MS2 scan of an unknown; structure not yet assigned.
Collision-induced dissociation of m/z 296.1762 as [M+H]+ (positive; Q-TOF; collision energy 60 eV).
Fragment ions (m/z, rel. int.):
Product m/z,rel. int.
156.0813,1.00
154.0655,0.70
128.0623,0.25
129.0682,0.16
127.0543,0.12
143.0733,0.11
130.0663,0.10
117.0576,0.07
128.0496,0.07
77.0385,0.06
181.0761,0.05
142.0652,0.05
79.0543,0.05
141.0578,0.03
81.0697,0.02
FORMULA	C18H21N3O
RDBE	10
SMILES	NC1CC(C(=O)NCCc2ccc3ncccc3c2)C2CC12
NAME	rac-(1R,2R,4S,5S)-4-amino-N-[2-(quinolin-6-yl)ethyl]bicyclo[3.1.0]hexane-2-carboxamide
